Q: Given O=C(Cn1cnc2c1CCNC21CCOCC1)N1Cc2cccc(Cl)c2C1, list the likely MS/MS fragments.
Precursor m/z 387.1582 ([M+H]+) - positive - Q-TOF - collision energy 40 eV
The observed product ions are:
peak_list = [(152.0269, 6), (166.0427, 4), (175.0875, 3), (194.0373, 6), (288.0911, 4), (328.1224, 100), (340.1217, 13), (357.1505, 5), (358.1323, 85), (370.1330, 4), (387.1598, 10)]
